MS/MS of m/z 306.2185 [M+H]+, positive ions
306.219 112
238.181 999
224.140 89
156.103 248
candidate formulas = C10H27N9S (+0.7 ppm), C17H27N3O2 (+2.9 ppm), C16H32ClNO2 (-3.1 ppm), C12H28ClN7 (+5.7 ppm), C10H24FN9O (+8.0 ppm); 9 CHNOPSFCl formulas within 10 ppm
formula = C17H27N3O2
precursor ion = C17H28N3O2+
rdbe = 6
smiles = O=C(COC1CCCCC1)N1CCCCC1Cn1cccn1
instrument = Bruker timsTOF Pro 2
collision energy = 20 eV
ccs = 175.0
